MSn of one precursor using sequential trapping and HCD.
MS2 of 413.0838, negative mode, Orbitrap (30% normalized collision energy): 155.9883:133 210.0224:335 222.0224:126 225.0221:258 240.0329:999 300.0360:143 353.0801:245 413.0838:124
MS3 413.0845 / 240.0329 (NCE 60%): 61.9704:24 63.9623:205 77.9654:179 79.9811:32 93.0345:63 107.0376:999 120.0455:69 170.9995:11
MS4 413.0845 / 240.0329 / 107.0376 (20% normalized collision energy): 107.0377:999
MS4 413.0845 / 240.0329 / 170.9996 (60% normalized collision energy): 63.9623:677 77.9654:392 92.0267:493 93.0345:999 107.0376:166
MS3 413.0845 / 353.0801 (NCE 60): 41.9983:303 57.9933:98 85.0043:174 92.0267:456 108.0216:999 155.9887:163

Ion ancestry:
C17H21N2O6S2-, minus C7H11NO2S gives C10H10NO4S-, minus C4H5O gives C6H5NO3S-
C17H21N2O6S2-, minus C2H4S gives C15H17N2O6S-
So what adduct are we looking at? [M-H]-. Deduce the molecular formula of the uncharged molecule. C17H22N2O6S2. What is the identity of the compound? Apratastat. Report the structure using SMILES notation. CC1(C)SCCN(S(=O)(=O)c2ccc(OCC#CCO)cc2)C1C(=O)NO.
